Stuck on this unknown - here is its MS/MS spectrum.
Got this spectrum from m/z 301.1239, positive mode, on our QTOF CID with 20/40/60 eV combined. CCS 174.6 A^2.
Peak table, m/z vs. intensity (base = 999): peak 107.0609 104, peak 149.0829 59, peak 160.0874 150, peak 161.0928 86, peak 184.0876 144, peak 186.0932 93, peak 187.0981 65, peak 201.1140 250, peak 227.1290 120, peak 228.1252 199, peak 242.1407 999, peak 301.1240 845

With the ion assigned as [M+H]+, the free molecule has mass 301.1239 - 1.0073 = 300.1166.
Candidates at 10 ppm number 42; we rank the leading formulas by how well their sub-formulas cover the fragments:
C14H16N6S +3.0 ppm, 96%
C13H20N2O4S +7.5 ppm, 96%
C11H17FN6OS -0.8 ppm, 90%
Coverage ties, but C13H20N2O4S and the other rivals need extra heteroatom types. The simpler C14H16N6S is right (+3.0 ppm; RDBE 10).
Major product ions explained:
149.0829 C7H9N4+, loss of C7H8N2S
107.0609 C6H7N2+, loss of C8H10N4S
Likely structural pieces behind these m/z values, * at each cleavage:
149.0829 *c1nc2nc(C)cc(C)n2n1
The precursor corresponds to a C14H16N6S species with structure Cc1cc(C)n2nc(Sc3nc(C)nc(C)c3C)nc2n1.
